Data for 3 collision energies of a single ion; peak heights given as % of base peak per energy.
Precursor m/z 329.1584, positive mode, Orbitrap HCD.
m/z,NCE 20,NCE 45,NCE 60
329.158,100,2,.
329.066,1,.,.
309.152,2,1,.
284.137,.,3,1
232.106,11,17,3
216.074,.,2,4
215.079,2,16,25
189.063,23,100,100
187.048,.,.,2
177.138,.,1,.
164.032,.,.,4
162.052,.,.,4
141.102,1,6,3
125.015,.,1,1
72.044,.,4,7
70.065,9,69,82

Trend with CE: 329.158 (C15H20F3N4O+) dominant early, 189.063 (C8H8F3N2+) dominant late.
1. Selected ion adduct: [M+H]+
2. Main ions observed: 232.106 C10H13F3N3+; 215.079 C10H10F3N2+; 189.063 C8H8F3N2+; 70.065 C4H8N+
3. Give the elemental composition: C15H19F3N4O
4. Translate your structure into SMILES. O=C1NCCCC1N1CCN(c2ccc(C(F)(F)F)cn2)CC1
